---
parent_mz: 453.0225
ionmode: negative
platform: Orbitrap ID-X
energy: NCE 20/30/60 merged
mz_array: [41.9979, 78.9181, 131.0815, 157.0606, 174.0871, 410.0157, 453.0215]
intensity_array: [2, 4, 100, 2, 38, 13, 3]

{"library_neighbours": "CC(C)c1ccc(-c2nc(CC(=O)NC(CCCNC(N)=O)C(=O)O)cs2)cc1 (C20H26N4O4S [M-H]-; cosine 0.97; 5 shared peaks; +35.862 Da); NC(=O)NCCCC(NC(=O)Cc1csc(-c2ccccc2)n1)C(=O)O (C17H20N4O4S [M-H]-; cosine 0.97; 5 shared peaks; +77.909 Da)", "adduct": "[M-H]-", "neutral_mass": "454.0310", "formula": "C17H19BrN4O4S", "fragments": "410.0157 C16H17BrN3O3S-, 174.0871 C6H12N3O3-, 131.0815 C5H11N2O2-", "diagnostic_ions": "78.9181 = bromide", "rdbe": "10", "smiles": "NC(=O)NCCCC(NC(=O)Cc1csc(-c2cccc(Br)c2)n1)C(=O)O"}
